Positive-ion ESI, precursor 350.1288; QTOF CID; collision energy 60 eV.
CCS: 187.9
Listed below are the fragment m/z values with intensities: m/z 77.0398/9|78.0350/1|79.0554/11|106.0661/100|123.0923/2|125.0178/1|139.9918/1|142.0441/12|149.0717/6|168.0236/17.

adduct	[M+H]+
neutral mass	349.1209
precursor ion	C15H20N5O3S+
fragments	168.0236 C6H6N3OS+; 149.0717 C8H9N2O+; 142.0441 C5H8N3S+; 106.0661 C7H8N+; 77.0398 C6H5+
formula	C15H19N5O3S
rdbe	9
groups	ester; methoxy; urea; pyridine
smiles	COC(=O)CCCc1nnc(NC(=O)NCc2ncccc2C)s1
name	methyl 4-[5-({[(3-methylpyridin-2-yl)methyl]carbamoyl}amino)-1,3,4-thiadiazol-2-yl]butanoate
